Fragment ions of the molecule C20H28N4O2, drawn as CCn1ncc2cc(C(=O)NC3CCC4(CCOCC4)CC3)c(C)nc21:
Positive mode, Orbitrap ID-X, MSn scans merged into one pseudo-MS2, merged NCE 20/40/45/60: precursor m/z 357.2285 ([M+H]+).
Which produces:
INTENSE, above 30% of base peak | 51.023 [C4H3+], 78.034 [C5H4N+], 105.045, 132.056 [C7H6N3+], 134.071 [C7H8N3+], 162.103 [C9H12N3+], 188.082 [C10H10N3O+], 190.097 [C10H12N3O+]
MODERATE, 5-30% | 52.018 [C3H2N+], 77.039 [C6H5+], 79.054 [C6H7+], 106.065 [C7H8N+], 160.050 [C8H6N3O+], 160.087 [C9H10N3+], 162.066 [C8H8N3O+], 205.108 [C10H13N4O+], 357.228 [C20H29N4O2+]
FAINT, below 5% | 63.023 [C5H3+], 108.056
